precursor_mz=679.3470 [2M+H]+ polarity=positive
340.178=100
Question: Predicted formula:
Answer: C18H21N5O2
Question: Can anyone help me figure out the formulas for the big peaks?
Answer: 340.178 C18H22N5O2+
Question: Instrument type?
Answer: Bruker timsTOF Pro 2
Question: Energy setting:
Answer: 40 eV
Question: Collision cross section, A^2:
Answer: 260.6
